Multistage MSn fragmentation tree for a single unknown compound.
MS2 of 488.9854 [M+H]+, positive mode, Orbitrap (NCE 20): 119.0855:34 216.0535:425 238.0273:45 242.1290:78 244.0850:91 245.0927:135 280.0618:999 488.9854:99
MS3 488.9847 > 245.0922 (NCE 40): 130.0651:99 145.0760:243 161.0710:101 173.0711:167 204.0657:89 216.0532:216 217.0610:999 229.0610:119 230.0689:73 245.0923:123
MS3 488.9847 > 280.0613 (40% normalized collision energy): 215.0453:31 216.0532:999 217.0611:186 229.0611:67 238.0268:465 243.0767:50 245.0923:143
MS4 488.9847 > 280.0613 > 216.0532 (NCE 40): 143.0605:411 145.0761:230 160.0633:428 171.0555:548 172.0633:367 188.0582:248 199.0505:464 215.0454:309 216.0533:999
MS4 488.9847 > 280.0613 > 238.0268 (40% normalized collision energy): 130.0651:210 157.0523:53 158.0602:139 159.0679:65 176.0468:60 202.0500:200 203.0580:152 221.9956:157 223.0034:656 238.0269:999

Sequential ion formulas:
C19H16Cl3N2O5S+ -(C6H3Cl3O2S)-> C13H13N2O3+
FORMULA: C19H15Cl3N2O5S
NAME: Vonafexor
SMILES: O=C(O)c1cc2c(Cl)c(N3CCN(S(=O)(=O)c4c(Cl)cccc4Cl)CC3)ccc2o1
